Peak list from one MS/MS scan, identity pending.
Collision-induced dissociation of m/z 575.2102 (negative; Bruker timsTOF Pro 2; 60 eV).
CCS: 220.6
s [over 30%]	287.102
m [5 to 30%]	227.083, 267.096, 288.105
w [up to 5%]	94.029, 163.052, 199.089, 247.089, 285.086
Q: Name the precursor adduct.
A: [2M-H]-
Q: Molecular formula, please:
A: C13H15F3N2O2
Q: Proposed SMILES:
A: CC1(C)C(C(F)(F)F)CCN1C(=O)c1cncc(O)c1
